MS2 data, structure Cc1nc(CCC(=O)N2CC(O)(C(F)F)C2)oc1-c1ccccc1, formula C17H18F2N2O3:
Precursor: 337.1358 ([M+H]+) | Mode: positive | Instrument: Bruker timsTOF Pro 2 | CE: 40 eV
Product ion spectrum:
(77.0390, 2) (103.0547, 100) (117.0703, 10) (124.0574, 3) (144.0813, 9) (172.0761, 100) (186.0920, 4) (214.0871, 50)
CCS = 182.1
